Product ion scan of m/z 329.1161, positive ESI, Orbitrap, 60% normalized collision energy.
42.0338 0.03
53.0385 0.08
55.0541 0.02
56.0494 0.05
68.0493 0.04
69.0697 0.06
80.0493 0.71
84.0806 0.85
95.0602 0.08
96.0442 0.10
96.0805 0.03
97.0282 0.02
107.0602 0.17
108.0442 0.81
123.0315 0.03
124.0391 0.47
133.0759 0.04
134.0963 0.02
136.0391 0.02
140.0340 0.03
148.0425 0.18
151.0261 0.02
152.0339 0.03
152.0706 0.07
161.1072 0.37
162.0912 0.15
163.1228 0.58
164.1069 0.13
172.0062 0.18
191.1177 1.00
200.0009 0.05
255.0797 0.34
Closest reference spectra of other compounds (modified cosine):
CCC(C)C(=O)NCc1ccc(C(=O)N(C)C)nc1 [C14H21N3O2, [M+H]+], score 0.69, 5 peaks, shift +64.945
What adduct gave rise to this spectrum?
[M+H]+
From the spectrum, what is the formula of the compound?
C14H20N2O5S
Give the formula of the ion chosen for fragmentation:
C14H21N2O5S+
Identity:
ETHYL 2-[2-OXO-5-(PIPERIDINE-1-SULFONYL)-1,2-DIHYDROPYRIDIN-1-YL]ACETATE
Candidate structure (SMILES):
CCOC(=O)Cn1cc(S(=O)(=O)N2CCCCC2)ccc1=O
